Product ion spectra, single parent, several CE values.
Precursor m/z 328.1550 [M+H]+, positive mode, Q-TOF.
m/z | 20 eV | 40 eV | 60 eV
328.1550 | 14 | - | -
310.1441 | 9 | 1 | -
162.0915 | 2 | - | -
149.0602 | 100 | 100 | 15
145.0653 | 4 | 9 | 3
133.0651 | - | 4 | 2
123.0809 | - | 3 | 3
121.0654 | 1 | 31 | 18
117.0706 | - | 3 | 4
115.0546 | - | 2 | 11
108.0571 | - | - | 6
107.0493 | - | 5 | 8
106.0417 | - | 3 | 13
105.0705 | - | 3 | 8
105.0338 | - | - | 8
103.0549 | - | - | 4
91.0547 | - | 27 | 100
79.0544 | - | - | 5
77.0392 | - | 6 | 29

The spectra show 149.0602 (C9H9O2+) as the strongest signal at low energy, with 91.0547 (C7H7+) taking its place at high energy.
1. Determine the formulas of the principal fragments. 149.0602 C9H9O2+, 121.0654 C8H9O+, 115.0546 C9H7+, 106.0417 C7H6O+, 91.0547 C7H7+, 77.0392 C6H5+
2. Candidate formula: C19H21NO4
3. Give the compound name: N-[3-(hydroxymethyl)-3,4-dihydro-2H-1-benzopyran-3-yl]-3-methoxy-4-methylbenzamide
4. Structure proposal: c1ccc2c(c1)CC(CO)(NC(=O)c1ccc(C)c(OC)c1)CO2
